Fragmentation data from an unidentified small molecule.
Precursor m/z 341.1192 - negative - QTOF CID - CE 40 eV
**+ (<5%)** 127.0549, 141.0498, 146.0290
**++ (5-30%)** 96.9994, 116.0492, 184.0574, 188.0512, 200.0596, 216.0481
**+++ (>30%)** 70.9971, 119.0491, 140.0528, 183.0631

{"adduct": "[M-H]-", "neutral_mass": "342.1263", "precursor_ion": "C16H17N6OS-", "fragments": "183.0631 C8H11N2OS-, 96.9994 C4H3NS-", "formula": "C16H18N6OS", "rdbe": "11", "groups": "amide, benzene ring, thiazole", "smiles": "CCCc1nc(C)c(C(=O)NCc2ccc(-c3nnn[nH]3)cc2)s1"}
